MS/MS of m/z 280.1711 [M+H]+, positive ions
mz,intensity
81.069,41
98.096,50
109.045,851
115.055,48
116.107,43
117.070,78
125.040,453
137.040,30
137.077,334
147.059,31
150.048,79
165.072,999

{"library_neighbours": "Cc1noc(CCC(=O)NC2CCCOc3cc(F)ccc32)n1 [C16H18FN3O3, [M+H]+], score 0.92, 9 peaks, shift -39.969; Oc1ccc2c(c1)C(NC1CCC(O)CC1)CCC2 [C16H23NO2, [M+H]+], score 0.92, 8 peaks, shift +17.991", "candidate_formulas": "C16H22FNO2 (+1.3 ppm), C11H23ClFN5 (+4.4 ppm), C19H21NO (+5.4 ppm), C9H19F2N7O (+6.8 ppm); 9 CHNOPSFCl formulas within 10 ppm", "formula": "C16H22FNO2", "fragments": "165.072 C10H10FO+, 150.048 C9H7FO+, 137.077 C9H10F+, 125.040 C7H6FO+, 117.070 C9H9+, 115.055 C9H7+, 109.045 C7H6F+, 98.096 C6H12N+", "diagnostic_ions": "109.045 = fluorobenzyl", "groups": "alcohol, secondary amine, benzene ring, aryl fluoride", "smiles": "OC1CCCC1CNC1CCCOc2cc(F)ccc21", "instrument": "Bruker timsTOF Pro 2", "collision_energy": "40 eV", "ccs": "164.3"}
